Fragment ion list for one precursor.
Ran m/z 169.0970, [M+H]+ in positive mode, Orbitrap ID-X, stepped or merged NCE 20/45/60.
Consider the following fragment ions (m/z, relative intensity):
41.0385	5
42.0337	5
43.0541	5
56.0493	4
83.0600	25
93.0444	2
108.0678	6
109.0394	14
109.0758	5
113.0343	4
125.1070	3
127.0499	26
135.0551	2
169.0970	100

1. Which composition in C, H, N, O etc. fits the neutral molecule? C8H12N2O2
2. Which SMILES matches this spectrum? Cc1[nH]nc(C(C)C)c1C(=O)O
